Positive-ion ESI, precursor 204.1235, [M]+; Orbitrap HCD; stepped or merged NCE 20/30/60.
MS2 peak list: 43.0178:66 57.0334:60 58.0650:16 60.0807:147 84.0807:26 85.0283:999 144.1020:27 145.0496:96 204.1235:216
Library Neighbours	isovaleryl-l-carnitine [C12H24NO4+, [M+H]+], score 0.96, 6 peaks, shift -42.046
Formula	C9H18NO4+
Diagnostic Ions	85.0283 = acylcarnitine marker; 60.0807 = protonated trimethylamine
Groups	carboxylic acid, ester, quaternary ammonium
Smiles	CC(=O)OC(CC(=O)O)C[N+](C)(C)C
Name	Acetyl-L-carnitine
Reported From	Homo sapiens, Caenorhabditis elegans
